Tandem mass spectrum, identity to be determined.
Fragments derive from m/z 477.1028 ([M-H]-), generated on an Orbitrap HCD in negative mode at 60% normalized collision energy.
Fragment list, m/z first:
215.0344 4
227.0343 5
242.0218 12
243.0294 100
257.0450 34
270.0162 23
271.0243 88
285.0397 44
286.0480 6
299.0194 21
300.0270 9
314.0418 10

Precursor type [M-H]-; M(neutral) = 477.1028 + 1.0073 = 478.1101 Da.
220 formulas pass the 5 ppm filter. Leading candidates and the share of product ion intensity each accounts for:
C21H17F3N4O6 +0.1 ppm, 97%
C23H23FO8S +0.6 ppm, 100%
C22H22O12 -2.2 ppm, 100%
Tie-break: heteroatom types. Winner C22H22O12 (-2.2 ppm, RDBE 12); runner-up C23H23FO8S needs more element kinds.
Main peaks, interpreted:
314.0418 C16H10O7-, loss of C6H11O5
300.0270 C15H8O7-, loss of C7H13O5
299.0194 C15H7O7-, loss of C7H14O5
285.0397 C15H9O6-, loss of C7H12O6
271.0243 C14H7O6-, loss of C8H14O6
270.0162 C14H6O6-, loss of C8H15O6
257.0450 C14H9O5-, loss of C8H12O7
Record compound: isorhamnetin-3-O-glucoside [C22H22O12] COc1cc(-c2oc3cc(O)cc(O)c3c(=O)c2OC2OC(CO)C(O)C(O)C2O)ccc1O
Natural-product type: Shikimates and Phenylpropanoids / Flavonoids / Flavonols
Organisms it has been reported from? Ginkgo biloba, Brassica rapa and 66 more
